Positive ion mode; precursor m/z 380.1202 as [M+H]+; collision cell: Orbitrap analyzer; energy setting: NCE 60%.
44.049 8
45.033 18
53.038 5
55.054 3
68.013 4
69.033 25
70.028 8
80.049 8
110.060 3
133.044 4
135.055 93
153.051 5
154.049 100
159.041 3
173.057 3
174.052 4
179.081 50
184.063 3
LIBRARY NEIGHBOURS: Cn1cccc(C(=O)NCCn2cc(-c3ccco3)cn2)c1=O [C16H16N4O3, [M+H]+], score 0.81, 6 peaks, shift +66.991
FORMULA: C18H16F3N3O3
FRAGMENTS: 179.081 C9H11N2O2+; 174.052 C8H7F3N+; 135.055 C7H7N2O+; 80.049 C5H6N+; 70.028 C3H4NO+; 69.033 C4H5O+; 68.013 C3H2NO+; 44.049 C2H6N+
SMILES: O=C1NCCN(C(=O)c2cc(C3CC3)on2)C1c1ccc(C(F)(F)F)cc1
